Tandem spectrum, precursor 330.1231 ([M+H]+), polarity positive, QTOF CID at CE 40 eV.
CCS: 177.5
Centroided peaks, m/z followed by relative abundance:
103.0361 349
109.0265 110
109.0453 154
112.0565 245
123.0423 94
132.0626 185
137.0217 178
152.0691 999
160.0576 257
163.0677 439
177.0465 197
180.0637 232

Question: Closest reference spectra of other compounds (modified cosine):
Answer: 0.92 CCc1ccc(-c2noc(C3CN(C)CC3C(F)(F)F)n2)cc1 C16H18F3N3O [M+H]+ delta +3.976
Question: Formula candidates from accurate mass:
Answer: C10H13F2N9O2 (-0.6 ppm), C13H25Cl2NO4 (-0.7 ppm), C15H15F4N3O (+2.1 ppm), C13H20FN5S2 (+4.3 ppm), C8H21ClN7O3P (+8.0 ppm); 53 CHNOPSFCl formulas within 10 ppm
Question: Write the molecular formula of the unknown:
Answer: C15H15F4N3O
Question: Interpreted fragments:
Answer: 177.0465 C9H6FN2O+; 152.0691 C6H9F3N+; 103.0361 C5H5F2+
Question: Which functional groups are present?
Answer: tertiary amine; benzene ring; pyrrolidine; trifluoromethyl; aryl fluoride
Question: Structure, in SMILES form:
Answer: Cc1ccc(-c2noc(C3CN(C)CC3C(F)(F)F)n2)cc1F
